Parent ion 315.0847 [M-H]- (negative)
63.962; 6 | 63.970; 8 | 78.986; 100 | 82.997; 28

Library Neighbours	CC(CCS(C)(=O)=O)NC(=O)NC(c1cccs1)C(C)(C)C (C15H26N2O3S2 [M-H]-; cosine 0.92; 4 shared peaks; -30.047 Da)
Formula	C13H20N2O3S2
Smiles	CS(=O)(=O)C1CCCN(C(=O)NCc2cccs2)CC1
Name	4-methanesulfonyl-N-[(thiophen-2-yl)methyl]azepane-1-carboxamide
Instrument	Bruker timsTOF Pro 2
Collision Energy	40 eV
Ccs	168.6
